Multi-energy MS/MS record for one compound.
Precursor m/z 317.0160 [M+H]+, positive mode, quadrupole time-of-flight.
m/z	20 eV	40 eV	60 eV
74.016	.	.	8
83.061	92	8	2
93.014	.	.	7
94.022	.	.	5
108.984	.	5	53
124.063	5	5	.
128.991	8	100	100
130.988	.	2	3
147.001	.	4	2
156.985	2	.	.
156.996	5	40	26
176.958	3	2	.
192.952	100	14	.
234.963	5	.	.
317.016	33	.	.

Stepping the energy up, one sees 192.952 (C6H3ClFO2S+) lose its lead to 128.991 (C6H3ClF+).
Question: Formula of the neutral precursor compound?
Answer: C12H10ClFN2O3S
Question: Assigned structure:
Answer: O=S(=O)(Cc1nc(C2CC2)no1)c1ccc(F)c(Cl)c1
